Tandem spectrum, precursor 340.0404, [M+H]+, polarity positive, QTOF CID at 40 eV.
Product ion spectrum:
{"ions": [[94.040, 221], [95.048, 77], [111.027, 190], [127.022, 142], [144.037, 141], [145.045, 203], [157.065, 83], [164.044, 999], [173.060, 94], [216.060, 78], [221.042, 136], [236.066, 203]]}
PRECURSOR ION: C11H13F3N3O2S2+
FORMULA: C11H12F3N3O2S2
RDBE: 6
SMILES: Cc1cc(S(=O)(=O)Nc2cn(C)nc2C(F)(F)F)c(C)s1
